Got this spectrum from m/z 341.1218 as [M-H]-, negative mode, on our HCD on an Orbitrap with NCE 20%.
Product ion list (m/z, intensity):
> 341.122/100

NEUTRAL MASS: 342.1292
CANDIDATE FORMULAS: C18H16F2N4O (-0.4 ppm), C8H14F4N10O (+0.8 ppm), C10H18ClF3N8 (-1.3 ppm), C13H28ClN2O2PS (-2.0 ppm), C13H19FN6O2S (+4.8 ppm); 35 CHNOPSFCl formulas within 5 ppm
FORMULA: C18H16F2N4O
